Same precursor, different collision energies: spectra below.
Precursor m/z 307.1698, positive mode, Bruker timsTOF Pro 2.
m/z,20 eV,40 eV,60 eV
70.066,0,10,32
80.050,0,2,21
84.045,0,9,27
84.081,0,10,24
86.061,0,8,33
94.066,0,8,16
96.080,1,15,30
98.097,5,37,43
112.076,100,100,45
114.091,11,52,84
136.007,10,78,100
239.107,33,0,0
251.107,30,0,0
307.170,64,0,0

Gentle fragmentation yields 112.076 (C6H10NO+) as the main ion, while stronger fragmentation makes 136.007 (C3H6NO3S+) the main ion.
Q: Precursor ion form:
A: [M+H]+
Q: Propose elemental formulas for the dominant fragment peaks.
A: 251.107 C9H19N2O4S+; 239.107 C8H19N2O4S+; 136.007 C3H6NO3S+; 114.091 C6H12NO+; 112.076 C6H10NO+; 98.097 C6H12N+; 96.080 C6H10N+; 94.066 C6H8N+
Q: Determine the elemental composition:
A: C13H26N2O4S
Q: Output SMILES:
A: CC1CN(S(=O)(=O)N2CCOC(C(C)C)C2)CC(C)O1
Q: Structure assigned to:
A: 2,6-dimethyl-4-{[2-(propan-2-yl)morpholin-4-yl]sulfonyl}morpholine
